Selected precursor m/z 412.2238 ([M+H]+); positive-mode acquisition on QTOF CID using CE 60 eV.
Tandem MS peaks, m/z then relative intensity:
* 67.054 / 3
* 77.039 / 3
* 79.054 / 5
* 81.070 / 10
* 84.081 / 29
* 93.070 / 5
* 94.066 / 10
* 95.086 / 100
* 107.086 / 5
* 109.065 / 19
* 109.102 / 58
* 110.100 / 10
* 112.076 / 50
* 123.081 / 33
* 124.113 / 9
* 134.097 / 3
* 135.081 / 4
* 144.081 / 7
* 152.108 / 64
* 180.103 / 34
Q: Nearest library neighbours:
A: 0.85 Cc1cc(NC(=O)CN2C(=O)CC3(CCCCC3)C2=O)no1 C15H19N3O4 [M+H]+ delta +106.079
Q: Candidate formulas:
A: C23H29N3O4 (+1.7 ppm), C24H30FN3S (+5.0 ppm), C19H31FN5O2P (-8.3 ppm); 76 CHNOPSFCl formulas within 10 ppm
Q: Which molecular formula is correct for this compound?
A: C23H29N3O4
Q: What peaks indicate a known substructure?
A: 84.081 = tetrahydropyridinium (piperidine type)
Q: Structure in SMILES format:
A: O=C(Nc1ccccc1)C1CCN(C(=O)CN2C(=O)CC3(CCCCC3)C2=O)CC1
Q: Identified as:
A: 1-(2-{1,3-dioxo-2-azaspiro[4.5]decan-2-yl}acetyl)-N-phenylpiperidine-4-carboxamide
